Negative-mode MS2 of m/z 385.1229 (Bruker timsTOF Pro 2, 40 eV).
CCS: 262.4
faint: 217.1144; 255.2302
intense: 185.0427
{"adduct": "[M+HCOO]-", "candidate_formulas": "C19H20N2O2S (+0.4 ppm), C12H20N8S2 (-1.6 ppm), C13H26Cl2N4S (-2.4 ppm); 68 CHNOPSFCl formulas within 10 ppm", "formula": "C19H20N2O2S", "smiles": "CCNC(=O)C1CN(C(=O)c2cc3c(s2)-c2ccccc2CC3)C1", "name": "N-ethyl-1-{4H,5H-naphtho[1,2-b]thiophene-2-carbonyl}azetidine-3-carboxamide"}
